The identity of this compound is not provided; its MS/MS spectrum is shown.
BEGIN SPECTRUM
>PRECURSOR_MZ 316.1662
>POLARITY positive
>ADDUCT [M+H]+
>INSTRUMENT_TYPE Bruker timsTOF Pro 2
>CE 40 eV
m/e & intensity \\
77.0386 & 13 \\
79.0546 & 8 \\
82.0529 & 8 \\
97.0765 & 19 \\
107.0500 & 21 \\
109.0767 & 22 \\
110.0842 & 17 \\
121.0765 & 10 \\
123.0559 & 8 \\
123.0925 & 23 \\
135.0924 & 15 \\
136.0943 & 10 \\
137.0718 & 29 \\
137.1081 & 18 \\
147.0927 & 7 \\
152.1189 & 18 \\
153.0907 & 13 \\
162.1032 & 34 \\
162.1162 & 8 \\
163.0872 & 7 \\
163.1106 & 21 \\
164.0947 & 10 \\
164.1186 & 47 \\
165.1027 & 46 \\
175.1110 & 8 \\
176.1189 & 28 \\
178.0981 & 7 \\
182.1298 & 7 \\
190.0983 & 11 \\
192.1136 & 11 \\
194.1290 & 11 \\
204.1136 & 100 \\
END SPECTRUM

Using [M+H]+, the arithmetic 316.1662 - 1.0073 gives 315.1589 Da for M.
Tolerance 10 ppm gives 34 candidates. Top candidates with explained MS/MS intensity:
C10H21N9OS -0.2 ppm, 100%
C17H21N3O3 +2.0 ppm, 98%
C11H22N7O2P +5.3 ppm, 100%
C10H18FN9O2 +6.9 ppm, 100%
C12H19F2N7O -9.5 ppm, 100%
Candidate C17H21N3O3 preferred (+2.0 ppm, RDBE 9); candidates such as C10H21N9OS achieve the same coverage only with more heteroatom kinds.
Annotated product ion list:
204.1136 C11H14N3O+, loss of C6H8O2
176.1189 C10H14N3+, loss of C7H8O3
165.1027 C9H13N2O+, loss of C8H9NO2
164.1186 C9H14N3+, loss of C8H8O3
162.1032 C9H12N3+, loss of C8H10O3
137.0718 C7H9N2O+, loss of C10H13NO2
123.0925 C7H11N2+, loss of C10H11NO3
109.0767 C6H9N2+, loss of C11H13NO3
107.0500 C7H7O+, loss of C10H15N3O2
Bond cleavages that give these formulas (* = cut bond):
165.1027 *C1CCOC1c1nccn1CC
109.0767 *C(*)c1nccn1CC
107.0500 *COc1ccccc1
Compound: CCn1ccnc1C1OCCC1NC(=O)COc1ccccc1; Formula: C17H21N3O3
